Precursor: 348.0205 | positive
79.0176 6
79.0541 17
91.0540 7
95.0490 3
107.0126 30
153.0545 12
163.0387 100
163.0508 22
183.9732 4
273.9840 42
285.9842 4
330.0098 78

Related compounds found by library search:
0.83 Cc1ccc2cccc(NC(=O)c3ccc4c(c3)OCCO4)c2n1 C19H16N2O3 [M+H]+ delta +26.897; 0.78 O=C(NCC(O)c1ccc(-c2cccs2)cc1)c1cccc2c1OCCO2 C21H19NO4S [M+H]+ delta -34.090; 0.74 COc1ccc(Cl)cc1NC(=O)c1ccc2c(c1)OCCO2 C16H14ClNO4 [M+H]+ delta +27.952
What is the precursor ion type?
[M+H]+
Give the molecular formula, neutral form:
C15H10ClN3O3S
Which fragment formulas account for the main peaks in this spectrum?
330.0098 C15H9ClN3O2S+; 273.9840 C12H5ClN3OS+; 183.9732 C6H3ClN3S+; 163.0387 C9H7O3+; 107.0126 C6H3O2+; 91.0540 C7H7+; 79.0541 C6H7+; 79.0176 C5H3O+
Which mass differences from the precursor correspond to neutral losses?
H2O (water) to 330.0098
Resolved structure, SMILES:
O=C(Nc1c(Cl)ccc2nsnc12)c1ccc2c(c1)OCCO2
Instrument:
Orbitrap ID-X
CE:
NCE 60
